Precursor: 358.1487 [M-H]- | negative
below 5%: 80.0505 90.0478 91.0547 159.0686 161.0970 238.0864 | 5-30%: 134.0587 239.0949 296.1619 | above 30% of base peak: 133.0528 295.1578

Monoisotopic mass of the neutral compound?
359.1555
Candidate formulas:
C20H25NO3S (+1.3 ppm), C10H23F2N7O3S (+2.4 ppm), C15H20F3N5O2 (-2.6 ppm); 62 CHNOPSFCl formulas within 10 ppm
Provide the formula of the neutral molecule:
C20H25NO3S
Unsaturation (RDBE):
9
SMILES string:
Cc1cc2c(o1)CC(C)(C)CC2NC(=O)c1cccc(CS(C)=O)c1
Chemical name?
3-(methanesulfinylmethyl)-N-(2,6,6-trimethyl-4,5,6,7-tetrahydro-1-benzofuran-4-yl)benzamide
Instrument:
Bruker timsTOF Pro 2
Collision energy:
40 eV
CCS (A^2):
197.8
